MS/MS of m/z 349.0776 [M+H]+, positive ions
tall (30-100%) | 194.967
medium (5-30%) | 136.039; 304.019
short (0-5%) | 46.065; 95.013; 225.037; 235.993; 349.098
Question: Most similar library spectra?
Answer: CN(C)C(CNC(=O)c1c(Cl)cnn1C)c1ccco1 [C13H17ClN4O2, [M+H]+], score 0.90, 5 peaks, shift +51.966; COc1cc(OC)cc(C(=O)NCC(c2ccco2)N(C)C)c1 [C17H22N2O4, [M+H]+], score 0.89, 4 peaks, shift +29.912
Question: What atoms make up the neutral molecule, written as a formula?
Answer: C17H17ClN2O2S
Question: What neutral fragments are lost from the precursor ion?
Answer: C2H7N (dimethylamine or ethylamine) to 304.019
Question: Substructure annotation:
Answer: amide; tertiary amine; benzene ring; furan; thiophene; aryl chloride
Question: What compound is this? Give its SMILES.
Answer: CN(C)C(CNC(=O)c1sc2ccccc2c1Cl)c1ccco1
Question: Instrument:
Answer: Orbitrap ID-X
Question: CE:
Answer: 30% (normalized)
